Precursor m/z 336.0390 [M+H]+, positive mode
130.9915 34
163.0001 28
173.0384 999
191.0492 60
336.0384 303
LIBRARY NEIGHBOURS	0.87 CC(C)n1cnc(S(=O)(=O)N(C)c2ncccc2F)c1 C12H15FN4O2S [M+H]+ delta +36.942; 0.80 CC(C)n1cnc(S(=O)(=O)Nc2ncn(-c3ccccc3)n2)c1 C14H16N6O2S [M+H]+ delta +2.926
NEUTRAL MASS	335.0307
FORMULA	C12H12ClF2N3O2S
FRAGMENTS	173.0384 C6H9N2O2S+, 130.9915 C3H3N2O2S+
SMILES	CC(C)n1cnc(S(=O)(=O)Nc2cc(F)c(F)cc2Cl)c1
NAME	N-(2-chloro-4,5-difluorophenyl)-1-(propan-2-yl)-1H-imidazole-4-sulfonamide
INSTRUMENT	Bruker timsTOF Pro 2
COLLISION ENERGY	20 eV
